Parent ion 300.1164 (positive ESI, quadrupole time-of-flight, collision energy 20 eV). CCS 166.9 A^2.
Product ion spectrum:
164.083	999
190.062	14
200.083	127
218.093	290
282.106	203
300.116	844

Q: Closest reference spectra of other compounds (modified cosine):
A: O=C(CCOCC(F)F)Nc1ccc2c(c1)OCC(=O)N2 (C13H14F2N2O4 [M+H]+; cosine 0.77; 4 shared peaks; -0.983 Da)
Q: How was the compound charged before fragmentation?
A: [M+H]+
Q: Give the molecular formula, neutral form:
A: C13H15F2N3O3
Q: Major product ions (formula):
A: 282.106 C13H14F2N3O2+; 200.083 C8H11FN3O2+
Q: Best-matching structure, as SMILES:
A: Cc1ccc(-c2cc(NC(=O)CCOCC(F)F)[nH]n2)o1
Q: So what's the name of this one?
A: 3-(2,2-difluoroethoxy)-N-[3-(5-methylfuran-2-yl)-1H-pyrazol-5-yl]propanamide
